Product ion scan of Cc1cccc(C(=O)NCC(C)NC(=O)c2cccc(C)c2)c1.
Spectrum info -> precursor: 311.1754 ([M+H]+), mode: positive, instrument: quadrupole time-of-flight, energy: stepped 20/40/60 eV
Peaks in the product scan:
strong (>30%): 91.0543 [C7H7+] 119.0495 [C8H7O+] 175.1235 [C11H15N2+] 176.1073 [C11H14NO+]
medium (5-30%): 311.1757 [C19H23N2O2+]
weak (<5%): 65.0389 118.0656 [C8H8N+] 293.1642 [C19H21N2O+]
Ion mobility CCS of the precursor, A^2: 183.0
